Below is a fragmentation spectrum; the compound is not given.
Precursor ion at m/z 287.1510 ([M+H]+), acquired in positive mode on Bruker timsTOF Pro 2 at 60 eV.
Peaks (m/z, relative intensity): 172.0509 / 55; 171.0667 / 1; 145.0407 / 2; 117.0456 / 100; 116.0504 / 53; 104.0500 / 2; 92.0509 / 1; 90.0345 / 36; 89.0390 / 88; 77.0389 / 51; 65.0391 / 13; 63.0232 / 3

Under [M+H]+, neutral M equals 287.1510 - 1.0073 = 286.1437 Da.
22 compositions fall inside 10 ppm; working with C15H18N4O2 (+2.6 ppm; RDBE 9).
Assign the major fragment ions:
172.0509 C9H6N3O+, loss of C6H13NO
77.0389 C6H5+, loss of C9H14N4O2; phenyl
65.0391 C5H5+, loss of C10H14N4O2
Each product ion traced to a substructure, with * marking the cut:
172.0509 *C(=O)c1cnn(-c2ccccc2)n1
77.0389 *c1ccccc1
Structure: CC1CN(C(=O)c2cnn(-c3ccccc3)n2)C(C)CO1 (C15H18N4O2).
